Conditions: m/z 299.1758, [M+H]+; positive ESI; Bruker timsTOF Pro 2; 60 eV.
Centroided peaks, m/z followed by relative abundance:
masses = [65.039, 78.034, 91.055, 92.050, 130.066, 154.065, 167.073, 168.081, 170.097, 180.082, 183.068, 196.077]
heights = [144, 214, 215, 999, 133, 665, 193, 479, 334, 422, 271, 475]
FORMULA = C18H22N2O2
GROUPS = alcohol, tertiary amine, benzene ring, pyridine, pyrrolidine
SMILES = OCC1CCCN1Cc1cccc(OCc2ccccn2)c1
